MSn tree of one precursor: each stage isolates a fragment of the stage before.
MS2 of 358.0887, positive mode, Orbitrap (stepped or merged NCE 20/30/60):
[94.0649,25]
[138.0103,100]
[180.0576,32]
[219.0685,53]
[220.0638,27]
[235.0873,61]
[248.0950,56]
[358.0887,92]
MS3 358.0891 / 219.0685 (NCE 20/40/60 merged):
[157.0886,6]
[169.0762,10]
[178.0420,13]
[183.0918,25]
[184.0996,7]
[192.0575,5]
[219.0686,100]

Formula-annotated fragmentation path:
C17H17ClN5S+, minus C5H5N3S gives C12H12ClN2+
- Adduct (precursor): [M+H]+
- Deduce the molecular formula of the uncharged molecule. C17H16ClN5S
- Suggested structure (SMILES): CC(C)c1c(NCc2nc(C#N)cs2)cnn1-c1ccccc1Cl
- Structure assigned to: 2-({[1-(2-chlorophenyl)-5-(propan-2-yl)-1H-pyrazol-4-yl]amino}methyl)-1,3-thiazole-4-carbonitrile
